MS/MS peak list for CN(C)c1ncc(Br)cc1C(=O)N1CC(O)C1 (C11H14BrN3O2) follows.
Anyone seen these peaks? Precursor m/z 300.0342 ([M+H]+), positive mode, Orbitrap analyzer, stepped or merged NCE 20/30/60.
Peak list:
79.0417;3  93.0574;5  96.0445;2  119.0605;15 [C7H7N2+]  120.0683;5 [C7H8N2+]  155.9445;6 [C5H3BrN+]  157.9602;7 [C5H5BrN+]  171.9760;6  172.9713;2  173.9553;17  187.9708;7  198.9868;10 [C7H8BrN2+]  226.9814;100 [C8H8BrN2O+]  300.0343;15 [C11H15BrN3O2+]
